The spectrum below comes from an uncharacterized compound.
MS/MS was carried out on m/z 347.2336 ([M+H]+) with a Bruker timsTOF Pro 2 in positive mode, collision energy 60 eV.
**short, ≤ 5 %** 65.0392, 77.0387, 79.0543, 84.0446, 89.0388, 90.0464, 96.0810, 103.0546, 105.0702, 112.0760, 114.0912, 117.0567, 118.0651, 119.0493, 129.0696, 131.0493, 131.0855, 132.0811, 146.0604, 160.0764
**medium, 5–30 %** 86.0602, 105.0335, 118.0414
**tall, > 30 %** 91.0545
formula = C20H30N2O3
smiles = CC1CN(C(=O)c2ccc(CN3CCC(CO)CC3)cc2)CCCO1
name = (1-{[4-(2-methyl-1,4-oxazepane-4-carbonyl)phenyl]methyl}piperidin-4-yl)methanol
